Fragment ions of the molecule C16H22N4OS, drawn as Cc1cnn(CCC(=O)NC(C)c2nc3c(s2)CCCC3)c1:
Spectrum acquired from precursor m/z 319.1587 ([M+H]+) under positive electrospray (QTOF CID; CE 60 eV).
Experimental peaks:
77.0388: 173; 79.0544: 351; 83.0606: 181 (C4H7N2+); 85.0106: 64; 113.0423: 112; 138.0378: 757 (C7H8NS+); 166.0693: 1000 (C9H12NS+); 168.0658: 66
Collision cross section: 173.4
